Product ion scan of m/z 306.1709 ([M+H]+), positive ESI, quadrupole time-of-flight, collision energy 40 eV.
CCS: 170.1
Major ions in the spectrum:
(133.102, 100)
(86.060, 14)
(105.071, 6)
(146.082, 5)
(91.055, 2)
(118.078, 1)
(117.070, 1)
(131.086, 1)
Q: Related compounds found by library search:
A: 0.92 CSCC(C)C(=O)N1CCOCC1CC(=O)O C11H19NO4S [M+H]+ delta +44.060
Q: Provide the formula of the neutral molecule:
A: C17H23NO4
Q: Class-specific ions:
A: 91.055 = benzyl/tropylium
Q: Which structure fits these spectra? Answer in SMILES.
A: COC(=O)C1CN(C(=O)Cc2c(C)cc(C)cc2C)CCO1
